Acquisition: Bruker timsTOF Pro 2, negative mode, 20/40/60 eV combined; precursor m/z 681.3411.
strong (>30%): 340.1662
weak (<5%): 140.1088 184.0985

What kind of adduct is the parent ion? [2M-H]-
Chemical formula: C19H23N3O3
Fragmentation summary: 340.1662 C19H22N3O3-
Functional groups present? carboxylic acid, amide, benzene ring, pyrazole
Any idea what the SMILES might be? C1CCC(C(=O)N(C)Cc2cnn(-c3ccccc3)c2)CC1C(=O)O
